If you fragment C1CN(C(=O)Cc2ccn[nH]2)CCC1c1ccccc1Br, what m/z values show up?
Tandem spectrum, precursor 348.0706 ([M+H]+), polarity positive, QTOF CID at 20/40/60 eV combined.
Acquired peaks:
81.046:20[C4H5N2+] 116.063:2[C9H8+] 129.070:6[C10H9+] 144.094:3[C11H12+] 168.965:4[C7H6Br+] 240.039:92[C11H15BrN+] 348.071:100[C16H19BrN3O+]
CCS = 174.9
